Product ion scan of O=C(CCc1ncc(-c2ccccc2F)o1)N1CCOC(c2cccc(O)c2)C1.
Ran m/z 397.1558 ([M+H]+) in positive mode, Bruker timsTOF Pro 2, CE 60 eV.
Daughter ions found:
# 30-100%
121.0455
# 5-30%
101.0392 / 123.0245 / 135.0616 / 176.0513
# 0-5%
115.0547 / 190.0669
